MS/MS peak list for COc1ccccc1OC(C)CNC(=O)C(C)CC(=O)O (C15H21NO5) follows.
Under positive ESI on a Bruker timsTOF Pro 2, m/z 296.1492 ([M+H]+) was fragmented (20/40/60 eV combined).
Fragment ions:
>30%	154.087 [C8H12NO2+]	172.098 [C8H14NO3+]
5-30%	84.045 [C4H6NO+]	126.092 [C7H12NO+]
<5%	69.034 [C4H5O+]	87.045 [C4H7O2+]	115.040 [C5H7O3+]	278.139 [C15H20NO4+]
Collision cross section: 166.5
